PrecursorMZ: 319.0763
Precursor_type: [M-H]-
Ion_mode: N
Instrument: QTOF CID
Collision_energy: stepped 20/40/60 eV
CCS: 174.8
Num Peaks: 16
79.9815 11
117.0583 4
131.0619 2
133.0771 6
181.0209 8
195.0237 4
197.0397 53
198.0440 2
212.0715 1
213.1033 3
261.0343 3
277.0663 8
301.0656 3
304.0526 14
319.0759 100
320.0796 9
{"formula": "C15H16N2O4S", "smiles": "Cc1cc(C(=O)N2CCc3ccc(S(N)(=O)=O)cc32)c(C)o1"}
